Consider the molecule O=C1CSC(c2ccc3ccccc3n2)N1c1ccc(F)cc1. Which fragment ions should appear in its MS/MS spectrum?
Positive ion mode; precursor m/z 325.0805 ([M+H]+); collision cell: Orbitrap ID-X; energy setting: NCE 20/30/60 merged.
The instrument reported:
# abundant, > 30 %
251.0978 325.0803
# less abundant, 5–30 %
124.0555 130.0649 158.0599 186.0370 214.0321 249.0822 252.1056 279.0930
# low abundance, ≤ 5 %
146.0598 176.0164 216.0353 224.0869 235.0792 250.0899
